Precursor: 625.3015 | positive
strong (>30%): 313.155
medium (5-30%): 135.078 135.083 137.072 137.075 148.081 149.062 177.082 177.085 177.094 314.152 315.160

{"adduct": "[2M+H]+", "neutral_mass": "312.1474", "formula": "C18H20N2O3", "precursor_ion": "C36H41N4O6+", "fragments": "149.062 C9H9O2+; 137.072 C7H9N2O+; 135.083 C9H11O+", "groups": "amide; benzene ring", "smiles": "CCOc1ccccc1CCC(=O)Nc1cccc(C(N)=O)c1", "instrument": "Bruker timsTOF Pro 2", "collision_energy": "stepped 20/40/60 eV", "ccs": "243.1"}
